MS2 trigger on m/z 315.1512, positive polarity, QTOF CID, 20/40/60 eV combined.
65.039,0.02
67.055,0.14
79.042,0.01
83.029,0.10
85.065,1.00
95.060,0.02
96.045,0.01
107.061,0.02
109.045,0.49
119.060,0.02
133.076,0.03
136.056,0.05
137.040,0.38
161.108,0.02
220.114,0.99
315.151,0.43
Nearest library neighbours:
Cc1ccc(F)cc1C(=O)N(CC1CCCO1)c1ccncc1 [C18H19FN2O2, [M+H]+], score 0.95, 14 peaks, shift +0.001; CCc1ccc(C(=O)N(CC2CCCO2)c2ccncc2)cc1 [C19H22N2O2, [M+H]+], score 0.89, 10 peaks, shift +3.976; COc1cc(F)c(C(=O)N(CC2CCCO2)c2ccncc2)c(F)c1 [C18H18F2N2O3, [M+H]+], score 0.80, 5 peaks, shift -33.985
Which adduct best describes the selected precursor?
[M+H]+
Exact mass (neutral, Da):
314.1431
Formula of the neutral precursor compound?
C18H19FN2O2
Exercise: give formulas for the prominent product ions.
220.114 C13H15FNO+; 109.045 C7H6F+; 85.065 C5H9O+
Compound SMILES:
c1cnccc1N(CC1CCCO1)C(=O)c1ccc(F)c(C)c1
